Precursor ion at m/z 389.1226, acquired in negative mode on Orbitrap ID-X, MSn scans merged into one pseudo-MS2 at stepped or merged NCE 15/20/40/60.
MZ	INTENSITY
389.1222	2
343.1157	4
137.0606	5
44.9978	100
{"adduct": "[M+HCOO]-", "formula": "C19H20O6", "name": "Teucrin A", "smiles": "CC1C(O)C2OC(=O)C3=C2C(CCC3)C12CC(c1ccoc1)OC2=O", "main_family": "Lamiaceae"}
